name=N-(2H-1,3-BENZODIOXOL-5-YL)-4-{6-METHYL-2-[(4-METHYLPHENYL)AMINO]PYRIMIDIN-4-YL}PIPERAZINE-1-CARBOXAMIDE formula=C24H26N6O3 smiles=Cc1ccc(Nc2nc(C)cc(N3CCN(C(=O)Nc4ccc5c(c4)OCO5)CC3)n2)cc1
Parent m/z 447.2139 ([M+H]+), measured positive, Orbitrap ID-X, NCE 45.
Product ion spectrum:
dominant (30-100%) | 284.1873
intermediate (5-30%) | 241.1448; 310.1666
minor (0-5%) | 447.2139
